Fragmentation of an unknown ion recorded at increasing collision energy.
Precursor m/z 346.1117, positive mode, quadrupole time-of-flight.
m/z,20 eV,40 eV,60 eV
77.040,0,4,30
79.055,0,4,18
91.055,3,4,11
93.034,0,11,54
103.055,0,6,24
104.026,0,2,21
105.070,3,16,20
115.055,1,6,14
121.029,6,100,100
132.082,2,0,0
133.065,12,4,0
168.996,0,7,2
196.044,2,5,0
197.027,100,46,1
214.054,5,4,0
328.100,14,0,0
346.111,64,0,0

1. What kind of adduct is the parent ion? [M+H]+
2. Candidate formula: C18H19NO4S
3. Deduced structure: CCS(=O)(=O)c1ccc(C(=O)NC2(c3ccccc3)COC2)cc1
